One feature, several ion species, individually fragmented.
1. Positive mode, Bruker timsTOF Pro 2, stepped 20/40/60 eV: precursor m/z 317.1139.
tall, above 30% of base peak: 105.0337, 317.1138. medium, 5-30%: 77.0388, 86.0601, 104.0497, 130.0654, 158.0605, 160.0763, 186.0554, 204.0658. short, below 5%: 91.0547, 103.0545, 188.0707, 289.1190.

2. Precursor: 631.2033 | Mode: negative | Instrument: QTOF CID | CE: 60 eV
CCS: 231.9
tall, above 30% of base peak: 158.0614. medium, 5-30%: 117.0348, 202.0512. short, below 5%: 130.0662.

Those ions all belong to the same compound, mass 316.1066 from 317.1139 as [M+H]+, 316.1053 from 631.2033 as [2M-H]-.
Which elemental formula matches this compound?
C16H16N2O5
Major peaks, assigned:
from the [M+H]+ precursor, 186.0554 C11H8NO2+, 160.0763 C10H10NO+, 130.0654 C9H8N+, 86.0601 C4H8NO+, 77.0388 C6H5+
Assigned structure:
c1(-c2ccccc2)nc(C)c(C(=O)N2CCOCC2C(=O)O)o1
Identify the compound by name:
4-(4-methyl-2-phenyl-1,3-oxazole-5-carbonyl)morpholine-3-carboxylic acid
